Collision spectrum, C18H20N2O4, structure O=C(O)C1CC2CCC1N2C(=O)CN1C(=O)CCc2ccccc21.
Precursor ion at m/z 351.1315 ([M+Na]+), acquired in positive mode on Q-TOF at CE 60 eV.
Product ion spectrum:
132.0803 100 C9H10N+
132.0897 39
177.0401 8
228.0661 36 C13H10NO3+
CCS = 244.7
